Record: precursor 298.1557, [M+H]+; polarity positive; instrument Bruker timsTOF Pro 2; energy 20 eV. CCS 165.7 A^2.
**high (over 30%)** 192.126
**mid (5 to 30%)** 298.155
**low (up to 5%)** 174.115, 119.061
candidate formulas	C10H19N9S (0.0 ppm), C11H25Cl2N5 (-0.9 ppm), C14H20FN3O3 (-1.5 ppm), C17H19N3O2 (+2.3 ppm), C10H16FN9O (+7.5 ppm); 22 CHNOPSFCl formulas within 10 ppm
formula	C17H19N3O2
groups	alcohol; aniline nitrogen; nitrile; benzene ring; piperidine; furan
smiles	c1ccc(N2CCC(O)CC2)c(NCc2ccc(C#N)o2)c1
